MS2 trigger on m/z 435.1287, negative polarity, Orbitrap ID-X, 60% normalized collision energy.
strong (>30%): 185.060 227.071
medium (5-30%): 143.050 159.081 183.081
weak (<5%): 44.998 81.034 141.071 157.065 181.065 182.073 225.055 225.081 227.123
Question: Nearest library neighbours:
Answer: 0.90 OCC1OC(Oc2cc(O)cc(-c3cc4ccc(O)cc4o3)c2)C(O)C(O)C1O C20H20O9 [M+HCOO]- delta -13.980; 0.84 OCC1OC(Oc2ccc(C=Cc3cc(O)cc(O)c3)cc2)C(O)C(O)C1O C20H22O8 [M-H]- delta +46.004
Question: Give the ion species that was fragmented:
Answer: [M+HCOO]-
Question: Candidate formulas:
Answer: C14H23FN6O2S2 (-0.8 ppm), C19H25F3OS2 (+1.6 ppm), C20H22O8 (-2.5 ppm), C22H16F2N4O (+3.3 ppm); 76 CHNOPSFCl formulas within 5 ppm
Question: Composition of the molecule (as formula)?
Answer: C20H22O8
Question: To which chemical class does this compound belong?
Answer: Stilbene glycosides
Question: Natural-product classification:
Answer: Shikimates and Phenylpropanoids; Stilbenoids
Question: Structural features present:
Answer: phenol, alcohol, glycoside, benzene ring
Question: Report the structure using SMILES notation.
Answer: OCC1OC(Oc2cc(O)cc(C=Cc3ccc(O)cc3)c2)C(O)C(O)C1O
Question: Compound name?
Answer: Resveratrol 3-Glucoside
Question: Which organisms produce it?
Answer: Vitis vinifera, Picea sitchensis and others
